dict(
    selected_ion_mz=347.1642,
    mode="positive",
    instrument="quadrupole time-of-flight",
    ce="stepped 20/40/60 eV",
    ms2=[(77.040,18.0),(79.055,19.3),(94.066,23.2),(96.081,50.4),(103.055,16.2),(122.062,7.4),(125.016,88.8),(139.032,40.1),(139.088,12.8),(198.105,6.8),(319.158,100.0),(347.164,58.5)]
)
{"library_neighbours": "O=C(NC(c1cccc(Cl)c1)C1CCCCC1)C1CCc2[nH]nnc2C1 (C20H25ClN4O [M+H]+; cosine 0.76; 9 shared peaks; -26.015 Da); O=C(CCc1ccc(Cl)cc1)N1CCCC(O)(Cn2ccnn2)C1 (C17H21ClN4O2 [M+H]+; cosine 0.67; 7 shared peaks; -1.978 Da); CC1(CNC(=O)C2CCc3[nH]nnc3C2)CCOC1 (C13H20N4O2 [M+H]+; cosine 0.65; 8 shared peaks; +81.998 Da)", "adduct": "[M+H]+", "formula": "C18H23ClN4O", "fragments": "198.105 C11H17ClN+; 125.016 C7H6Cl+; 96.081 C6H10N+; 94.066 C6H8N+; 79.055 C6H7+; 77.040 C6H5+", "diagnostic_ions": "125.016 = chlorobenzyl, 77.040 = phenyl", "smiles": "O=C(NCC(C)(C)Cc1cccc(Cl)c1)C1CCc2[nH]nnc2C1"}
